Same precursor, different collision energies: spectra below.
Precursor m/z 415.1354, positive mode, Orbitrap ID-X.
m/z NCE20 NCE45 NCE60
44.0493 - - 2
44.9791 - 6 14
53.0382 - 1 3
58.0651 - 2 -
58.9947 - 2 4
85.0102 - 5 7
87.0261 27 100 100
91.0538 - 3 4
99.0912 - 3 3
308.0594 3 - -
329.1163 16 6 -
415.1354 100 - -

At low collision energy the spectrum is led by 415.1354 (C18H27N2O5S2+); at high energy, 87.0261 (C4H7S+) takes over.
Adduct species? [M+H]+. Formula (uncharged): C18H26N2O5S2. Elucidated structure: COC(=O)c1ccc(OC)c(S(=O)(=O)N2CCCN(C3CCSC3)CC2)c1.
